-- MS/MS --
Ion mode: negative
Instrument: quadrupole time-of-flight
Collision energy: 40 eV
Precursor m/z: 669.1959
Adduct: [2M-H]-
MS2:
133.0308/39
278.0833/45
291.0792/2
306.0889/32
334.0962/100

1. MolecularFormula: C17H13N5O3
2. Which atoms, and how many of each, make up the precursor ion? C34H25N10O6-
3. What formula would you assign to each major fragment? 334.0962 C17H12N5O3-; 133.0308 C8H5O2-
4. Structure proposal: COc1cccc2cc(C(=O)Nc3cccc(-c4nnn[nH]4)c3)oc12
